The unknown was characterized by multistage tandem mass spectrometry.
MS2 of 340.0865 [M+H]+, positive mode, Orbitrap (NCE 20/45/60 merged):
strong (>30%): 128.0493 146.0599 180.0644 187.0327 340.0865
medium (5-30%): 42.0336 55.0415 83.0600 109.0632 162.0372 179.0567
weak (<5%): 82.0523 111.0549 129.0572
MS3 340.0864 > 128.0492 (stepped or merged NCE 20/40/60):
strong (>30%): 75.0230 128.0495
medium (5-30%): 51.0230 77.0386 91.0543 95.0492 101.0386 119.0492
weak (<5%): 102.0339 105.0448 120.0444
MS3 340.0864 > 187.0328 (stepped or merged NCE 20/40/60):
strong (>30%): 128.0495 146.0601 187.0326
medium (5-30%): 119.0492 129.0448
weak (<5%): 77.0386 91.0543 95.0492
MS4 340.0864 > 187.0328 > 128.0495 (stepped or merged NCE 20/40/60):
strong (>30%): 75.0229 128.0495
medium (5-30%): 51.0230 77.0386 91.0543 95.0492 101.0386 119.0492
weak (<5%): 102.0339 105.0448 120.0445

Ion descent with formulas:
C16H14N5O2S+ -(C7H8N4O2S)-> C9H6N+
Candidate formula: C16H13N5O2S. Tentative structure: Cn1c(Sc2ccc3ccccc3n2)nc2c1c(=O)[nH]c(=O)n2C.
